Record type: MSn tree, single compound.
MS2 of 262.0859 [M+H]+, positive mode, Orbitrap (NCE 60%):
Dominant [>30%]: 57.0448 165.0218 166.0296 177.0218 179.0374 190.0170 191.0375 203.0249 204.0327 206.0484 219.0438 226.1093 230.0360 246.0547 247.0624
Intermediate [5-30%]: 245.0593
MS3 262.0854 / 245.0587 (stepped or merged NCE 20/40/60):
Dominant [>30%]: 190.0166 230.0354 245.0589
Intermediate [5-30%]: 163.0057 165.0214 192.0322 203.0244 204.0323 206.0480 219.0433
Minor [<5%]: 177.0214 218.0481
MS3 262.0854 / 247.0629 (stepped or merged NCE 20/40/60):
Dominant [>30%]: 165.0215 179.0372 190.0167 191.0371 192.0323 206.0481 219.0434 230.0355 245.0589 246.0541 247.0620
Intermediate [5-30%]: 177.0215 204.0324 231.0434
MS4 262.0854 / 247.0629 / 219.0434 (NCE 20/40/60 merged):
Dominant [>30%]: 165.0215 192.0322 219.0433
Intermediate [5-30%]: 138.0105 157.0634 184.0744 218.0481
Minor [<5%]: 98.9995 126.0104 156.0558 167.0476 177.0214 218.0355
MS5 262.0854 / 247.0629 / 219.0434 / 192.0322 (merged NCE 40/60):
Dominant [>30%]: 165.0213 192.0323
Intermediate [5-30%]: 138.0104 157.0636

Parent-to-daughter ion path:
C12H13ClN5+, minus H3N gives C12H10ClN4+
C12H13ClN5+, minus CH3 gives C11H10ClN5+, minus CH2N gives C10H8ClN4+, minus CHN gives C9H7ClN3+
Formula: C12H12ClN5
SMILES: Cn1ncc(-c2nc3cc(Cl)ccc3n2C)c1N
